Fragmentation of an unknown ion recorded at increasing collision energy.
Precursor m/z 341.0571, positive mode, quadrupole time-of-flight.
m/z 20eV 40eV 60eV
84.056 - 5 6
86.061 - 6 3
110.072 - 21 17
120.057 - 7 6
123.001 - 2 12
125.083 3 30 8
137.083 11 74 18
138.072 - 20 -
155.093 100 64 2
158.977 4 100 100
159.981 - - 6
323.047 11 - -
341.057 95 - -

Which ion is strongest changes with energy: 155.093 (C6H11N4O+) at the low end, 158.977 (C7H5Cl2+) at the high end.
Adduct	[M+H]+
Fragments	323.047 C14H13Cl2N4O+, 158.977 C7H5Cl2+, 155.093 C6H11N4O+, 125.083 C5H9N4+, 123.001 C7H4Cl+, 110.072 C5H8N3+
Formula	C14H14Cl2N4O2
Smiles	O=C(Cc1cc(Cl)ccc1Cl)NC1CCOC1c1ncn[nH]1
